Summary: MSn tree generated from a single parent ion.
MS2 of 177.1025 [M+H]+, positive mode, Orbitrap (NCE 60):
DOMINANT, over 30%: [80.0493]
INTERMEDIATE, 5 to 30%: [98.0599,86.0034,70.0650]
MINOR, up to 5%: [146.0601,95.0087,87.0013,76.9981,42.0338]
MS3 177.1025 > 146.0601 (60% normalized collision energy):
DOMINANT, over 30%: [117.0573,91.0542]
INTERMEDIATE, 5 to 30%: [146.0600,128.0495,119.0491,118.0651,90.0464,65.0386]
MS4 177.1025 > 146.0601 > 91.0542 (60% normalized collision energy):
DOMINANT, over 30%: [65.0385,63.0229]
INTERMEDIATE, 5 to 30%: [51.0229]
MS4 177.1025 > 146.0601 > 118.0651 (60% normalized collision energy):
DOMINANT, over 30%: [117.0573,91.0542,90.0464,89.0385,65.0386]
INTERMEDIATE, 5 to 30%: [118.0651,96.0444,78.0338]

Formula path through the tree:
C10H13N2O+ -(CH5N)-> C9H8NO+ -(C2HNO)-> C7H7+
C10H13N2O+ -(CH5N)-> C9H8NO+ -(CO)-> C8H8N+
Determine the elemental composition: C10H12N2O
What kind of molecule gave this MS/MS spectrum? Organoheterocyclic compounds > Pyridines and derivatives > Pyrrolidinylpyridines
Compound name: cotinine
Best-matching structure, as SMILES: CN1C(=O)CCC1c1cccnc1
